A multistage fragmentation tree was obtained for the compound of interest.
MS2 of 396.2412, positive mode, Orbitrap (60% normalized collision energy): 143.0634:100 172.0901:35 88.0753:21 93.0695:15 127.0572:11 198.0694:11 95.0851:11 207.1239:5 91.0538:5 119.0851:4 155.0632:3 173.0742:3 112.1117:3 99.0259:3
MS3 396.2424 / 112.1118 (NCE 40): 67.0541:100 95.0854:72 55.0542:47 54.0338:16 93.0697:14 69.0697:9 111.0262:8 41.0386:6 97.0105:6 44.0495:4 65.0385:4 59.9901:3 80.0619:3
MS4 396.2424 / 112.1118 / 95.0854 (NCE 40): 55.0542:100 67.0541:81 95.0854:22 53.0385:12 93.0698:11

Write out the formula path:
C19H34N5O2S+, minus C12H20N4O2S gives C7H14N+, minus H3N gives C7H11+
adduct: [M+H]+
formula: C19H33N5O2S
smiles: CC(C)(C)c1nnc(CNC(=O)NCC2(N3CCOCC3)CCCCC2)s1
